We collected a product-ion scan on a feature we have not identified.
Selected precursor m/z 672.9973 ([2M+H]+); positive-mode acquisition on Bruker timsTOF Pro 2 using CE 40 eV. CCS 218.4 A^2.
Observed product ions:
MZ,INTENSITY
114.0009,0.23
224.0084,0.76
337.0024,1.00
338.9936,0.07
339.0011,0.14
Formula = C12H8ClF3N2O2S
Smiles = O=C(NCc1csc(=O)[nH]1)c1ccc(Cl)c(C(F)(F)F)c1
